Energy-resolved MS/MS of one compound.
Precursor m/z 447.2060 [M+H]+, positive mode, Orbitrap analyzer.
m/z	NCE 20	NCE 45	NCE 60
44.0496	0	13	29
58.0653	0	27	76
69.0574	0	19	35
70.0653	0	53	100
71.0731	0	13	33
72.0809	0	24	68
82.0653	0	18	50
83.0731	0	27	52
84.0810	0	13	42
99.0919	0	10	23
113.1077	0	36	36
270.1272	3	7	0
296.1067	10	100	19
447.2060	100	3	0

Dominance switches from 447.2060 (C22H31N4O4S+) to 70.0653 (C4H8N+) across the collision energy range.
fragments	296.1067 C13H18N3O3S+, 113.1077 C6H13N2+, 99.0919 C5H11N2+, 84.0810 C5H10N+, 83.0731 C5H9N+, 82.0653 C5H8N+, 72.0809 C4H10N+, 71.0731 C4H9N+
formula	C22H30N4O4S
smiles	Cc1ccccc1OCCNC(=O)Nc1cccc(S(=O)(=O)N2CCCN(C)CC2)c1
